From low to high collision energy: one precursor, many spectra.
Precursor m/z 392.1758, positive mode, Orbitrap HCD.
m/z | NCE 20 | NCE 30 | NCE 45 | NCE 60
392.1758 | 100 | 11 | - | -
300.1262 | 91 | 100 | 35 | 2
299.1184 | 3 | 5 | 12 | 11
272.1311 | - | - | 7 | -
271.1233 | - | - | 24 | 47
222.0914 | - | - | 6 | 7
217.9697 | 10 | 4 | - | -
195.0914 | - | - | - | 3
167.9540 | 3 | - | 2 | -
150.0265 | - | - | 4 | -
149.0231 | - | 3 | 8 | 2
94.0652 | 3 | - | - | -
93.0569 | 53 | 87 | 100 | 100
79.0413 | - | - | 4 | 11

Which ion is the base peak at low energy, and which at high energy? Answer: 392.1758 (C26H22N3O+) and 93.0569 (C6H7N+), respectively.
Q: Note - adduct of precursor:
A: [M+H]+
Q: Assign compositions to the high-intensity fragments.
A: 300.1262 C20H16N2O+; 299.1184 C20H15N2O+; 271.1233 C19H15N2+; 93.0569 C6H7N+; 79.0413 C5H5N+
Q: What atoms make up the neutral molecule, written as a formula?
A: C26H21N3O
Q: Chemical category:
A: Organoheterocyclic compounds / Indoles and derivatives
Q: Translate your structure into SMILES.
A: O=C1N(c2ccccc2)c2ccccc2C1(Cc1ccncc1)Cc1ccncc1
Q: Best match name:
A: Linopirdine
